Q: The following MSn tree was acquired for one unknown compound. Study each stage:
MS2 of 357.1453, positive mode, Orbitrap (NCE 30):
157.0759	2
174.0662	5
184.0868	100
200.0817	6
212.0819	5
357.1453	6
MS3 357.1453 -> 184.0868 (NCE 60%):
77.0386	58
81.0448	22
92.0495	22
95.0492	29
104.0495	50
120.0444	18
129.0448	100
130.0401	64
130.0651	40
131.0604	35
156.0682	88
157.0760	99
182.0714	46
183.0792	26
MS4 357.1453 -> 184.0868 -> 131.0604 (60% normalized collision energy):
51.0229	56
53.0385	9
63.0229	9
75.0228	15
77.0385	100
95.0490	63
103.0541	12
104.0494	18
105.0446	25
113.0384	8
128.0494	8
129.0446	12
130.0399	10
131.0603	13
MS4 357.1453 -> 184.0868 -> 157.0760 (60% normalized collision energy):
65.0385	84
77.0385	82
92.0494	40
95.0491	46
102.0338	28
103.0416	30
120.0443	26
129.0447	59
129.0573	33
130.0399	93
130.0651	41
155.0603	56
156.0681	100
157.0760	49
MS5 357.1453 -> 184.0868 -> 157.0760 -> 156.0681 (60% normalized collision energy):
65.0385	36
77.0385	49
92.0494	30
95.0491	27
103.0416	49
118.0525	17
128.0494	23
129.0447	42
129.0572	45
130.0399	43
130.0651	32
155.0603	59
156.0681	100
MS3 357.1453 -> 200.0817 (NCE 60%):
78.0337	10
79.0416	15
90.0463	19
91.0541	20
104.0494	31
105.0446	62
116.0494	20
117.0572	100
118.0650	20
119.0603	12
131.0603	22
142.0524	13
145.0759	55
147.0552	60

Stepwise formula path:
C20H17N6O+ -(C9H7N3O)-> C11H10N3+ -(C3H3N)-> C8H7N2+
C20H17N6O+ -(C9H7N3O)-> C11H10N3+ -(CHN)-> C10H9N2+ -(H)-> C10H8N2+
C20H17N6O+ -(C9H7N3)-> C11H10N3O+
Question: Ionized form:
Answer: [M+H]+
Question: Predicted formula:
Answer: C20H16N6O
Question: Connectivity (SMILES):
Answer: N1(c2cnc3ccccc3n2)CC(n2nc(-c3ccncc3)ccc2=O)C1
